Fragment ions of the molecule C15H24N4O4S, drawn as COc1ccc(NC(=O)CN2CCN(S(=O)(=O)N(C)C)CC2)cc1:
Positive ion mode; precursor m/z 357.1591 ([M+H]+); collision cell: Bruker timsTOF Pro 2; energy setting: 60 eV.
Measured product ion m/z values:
163.056:16 162.055:33[C9H8NO2+] 147.031:15 136.076:48[C8H10NO+] 108.012:15[C2H6NO2S+] 99.092:72[C5H11N2+] 97.076:100[C5H9N2+] 85.076:35[C4H9N2+] 84.068:14[C4H8N2+] 83.060:26[C4H7N2+] 70.065:26[C4H8N+] 68.049:14[C4H6N+]
Ion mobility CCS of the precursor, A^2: 188.3
